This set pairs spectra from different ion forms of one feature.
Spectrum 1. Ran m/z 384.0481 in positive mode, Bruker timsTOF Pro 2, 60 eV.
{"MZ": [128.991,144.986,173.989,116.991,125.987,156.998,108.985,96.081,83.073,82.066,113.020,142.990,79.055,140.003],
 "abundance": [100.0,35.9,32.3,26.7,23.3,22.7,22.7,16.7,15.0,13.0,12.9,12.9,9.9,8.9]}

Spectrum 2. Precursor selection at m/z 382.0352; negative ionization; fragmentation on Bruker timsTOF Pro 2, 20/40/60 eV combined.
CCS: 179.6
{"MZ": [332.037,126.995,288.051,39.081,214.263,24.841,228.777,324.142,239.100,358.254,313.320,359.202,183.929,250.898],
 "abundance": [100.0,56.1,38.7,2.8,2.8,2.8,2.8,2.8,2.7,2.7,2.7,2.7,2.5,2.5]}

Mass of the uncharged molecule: 383.0408 from 384.0481 as [M+H]+, 383.0425 from 382.0352 as [M-H]-.
Molecular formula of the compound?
C14H16ClF2NO5S
Assign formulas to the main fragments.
from the [M-H]- precursor, 332.037 C13H15ClNO5S-; 288.051 C12H12F2NO3S-; 126.995 C6H4ClO-
Annotation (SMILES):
O=C(O)CC1CCCN(S(=O)(=O)c2cc(Cl)ccc2OC(F)F)C1
